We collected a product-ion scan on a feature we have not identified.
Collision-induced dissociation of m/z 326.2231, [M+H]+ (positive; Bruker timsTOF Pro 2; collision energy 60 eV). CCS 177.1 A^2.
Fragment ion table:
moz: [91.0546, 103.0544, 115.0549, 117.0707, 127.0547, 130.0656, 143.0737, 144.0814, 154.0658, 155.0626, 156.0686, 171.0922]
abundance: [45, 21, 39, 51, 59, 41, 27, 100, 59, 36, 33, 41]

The [M+H]+ assignment implies a neutral mass of 326.2231 - 1.0073 = 325.2158 Da.
Neutral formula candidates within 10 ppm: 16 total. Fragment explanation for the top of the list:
C20H27N3O +1.3 ppm, 93%
C17H28FN3O2 -2.3 ppm, 28%
C18H32NO2P -3.8 ppm, 28%
C13H24FN9 +6.0 ppm, 65%
C17H31N3OS -9.1 ppm, 21%
Highest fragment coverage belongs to C20H27N3O, which deviates by +1.3 ppm and has RDBE 9.
Main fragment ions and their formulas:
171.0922 C11H11N2+, loss of C9H17NO
156.0686 C10H8N2+, loss of C10H20NO
155.0626 C10H7N2+, loss of C10H21NO
154.0658 C11H8N+, loss of C9H20N2O
91.0546 C7H7+, loss of C13H21N3O
Substructure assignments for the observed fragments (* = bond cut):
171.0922 *Cc1cn[nH]c1-c1cccc(C)c1
156.0686 *c1cn[nH]c1-c1cccc(C)c1
155.0626 *c1cn[nH]c1-c1cccc(C)c1
91.0546 *c1cccc(C)c1
Result: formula C20H27N3O, SMILES CC1(C)C2OCCC2C1N(C)Cc1cn[nH]c1-c1cccc(C)c1
